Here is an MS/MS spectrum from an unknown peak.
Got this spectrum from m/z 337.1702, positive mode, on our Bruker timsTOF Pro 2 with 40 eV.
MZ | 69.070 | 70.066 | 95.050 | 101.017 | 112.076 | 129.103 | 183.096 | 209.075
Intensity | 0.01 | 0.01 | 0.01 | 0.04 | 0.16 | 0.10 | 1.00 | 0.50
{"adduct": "[M+H]+", "formula": "C16H24N4O2S", "smiles": "N(C(=O)Nc1ncc(C2CCCCC2)s1)C1CC(CC(N)=O)C1"}
